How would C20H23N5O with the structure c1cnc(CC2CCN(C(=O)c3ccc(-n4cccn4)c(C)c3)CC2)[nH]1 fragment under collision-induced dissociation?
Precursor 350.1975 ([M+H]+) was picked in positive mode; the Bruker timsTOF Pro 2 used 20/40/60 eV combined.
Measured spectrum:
major (above 30% of base peak)	185.072 [C11H9N2O+]	350.198 [C20H24N5O+]
moderate (5-30%)	89.039 [C7H5+]	130.066 [C9H8N+]	156.069 [C10H8N2+]	157.077 [C10H9N2+]
minor (below 5%)	103.055 [C8H7+]	104.051 [C7H6N+]	128.059	142.053 [C9H6N2+]	155.061 [C10H7N2+]
CCS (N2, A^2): 191.1
